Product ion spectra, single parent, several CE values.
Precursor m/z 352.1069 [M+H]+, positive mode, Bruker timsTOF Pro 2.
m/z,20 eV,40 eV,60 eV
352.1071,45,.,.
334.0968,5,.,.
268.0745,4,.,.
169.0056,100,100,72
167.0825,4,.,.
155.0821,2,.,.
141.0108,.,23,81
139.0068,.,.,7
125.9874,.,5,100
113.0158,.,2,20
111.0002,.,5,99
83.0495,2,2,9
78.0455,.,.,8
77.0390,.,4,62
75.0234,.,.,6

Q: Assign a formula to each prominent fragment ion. 169.0056 C8H6ClO2+, 141.0108 C7H6ClO+, 113.0158 C6H6Cl+, 111.0002 C6H4Cl+, 77.0390 C6H5+. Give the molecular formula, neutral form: C16H18ClN3O4. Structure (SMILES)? C1CC(CNC(=O)c2ccc(Cl)c(OC)c2)C(c2nc(C)no2)O1.
